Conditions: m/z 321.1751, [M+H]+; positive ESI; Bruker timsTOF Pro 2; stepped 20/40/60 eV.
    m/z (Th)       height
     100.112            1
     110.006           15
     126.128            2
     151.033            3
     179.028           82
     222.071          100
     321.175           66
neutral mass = 320.1671
candidate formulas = C16H24N4OS (+2.3 ppm), C14H29N2O2PS (-2.8 ppm), C15H28O5S (+6.5 ppm), C9H21FN10S (+7.1 ppm), C8H23ClF2N8O (+8.4 ppm); 27 CHNOPSFCl formulas within 10 ppm
formula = C16H24N4OS
smiles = Cc1nn(C)c2sc(C(=O)NCCN3CCCCC3C)cc12
name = 1,3-dimethyl-N-[2-(2-methylpiperidin-1-yl)ethyl]-1H-thieno[2,3-c]pyrazole-5-carboxamide
